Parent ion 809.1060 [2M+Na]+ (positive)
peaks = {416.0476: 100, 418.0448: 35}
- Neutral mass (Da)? 393.0579
- Composition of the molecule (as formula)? C19H14ClF2NO4
- Instrument: Bruker timsTOF Pro 2
- Collision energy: 40 eV
- Collision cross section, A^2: 264.6
